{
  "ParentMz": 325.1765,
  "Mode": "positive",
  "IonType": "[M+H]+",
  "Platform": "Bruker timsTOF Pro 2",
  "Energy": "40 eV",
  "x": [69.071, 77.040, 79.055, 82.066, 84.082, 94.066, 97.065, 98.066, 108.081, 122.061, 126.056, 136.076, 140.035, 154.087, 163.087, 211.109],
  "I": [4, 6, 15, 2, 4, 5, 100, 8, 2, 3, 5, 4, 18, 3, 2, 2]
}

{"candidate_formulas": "C16H24N2O5 (+2.2 ppm), C19H23F3O (-2.7 ppm), C11H25ClN6O3 (+4.8 ppm), C14H21FN6O2 (-5.5 ppm); 33 CHNOPSFCl formulas within 10 ppm", "formula": "C16H24N2O5", "fragments": "140.035 C6H6NO3+, 136.076 C8H10NO+, 126.056 C6H8NO2+, 97.065 C6H9O+, 94.066 C6H8N+, 79.055 C6H7+, 77.040 C6H5+, 69.071 C5H9+", "smiles": "COCc1cc(C(=O)N2CC(C)(C)OC3(CCCOC3)C2)no1"}
